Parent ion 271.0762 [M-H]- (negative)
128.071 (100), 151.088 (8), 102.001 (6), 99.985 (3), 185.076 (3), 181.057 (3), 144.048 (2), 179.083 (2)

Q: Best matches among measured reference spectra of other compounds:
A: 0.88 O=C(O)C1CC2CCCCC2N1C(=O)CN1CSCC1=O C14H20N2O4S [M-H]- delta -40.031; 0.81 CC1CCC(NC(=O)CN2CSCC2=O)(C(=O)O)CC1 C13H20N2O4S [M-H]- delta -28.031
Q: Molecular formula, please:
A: C11H16N2O4S
Q: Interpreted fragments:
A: 185.076 C8H13N2OS-, 151.088 C8H11N2O-, 128.071 C6H10NO2-, 102.001 C3H4NOS-, 99.985 C3H2NOS-
Q: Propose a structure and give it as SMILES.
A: CC1(C(=O)O)CCCN1C(=O)CN1CSCC1=O
Q: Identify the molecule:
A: 2-methyl-1-[2-(4-oxo-1,3-thiazolidin-3-yl)acetyl]pyrrolidine-2-carboxylic acid
Q: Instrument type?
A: Bruker timsTOF Pro 2
Q: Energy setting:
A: 40 eV
Q: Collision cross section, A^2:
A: 161.1
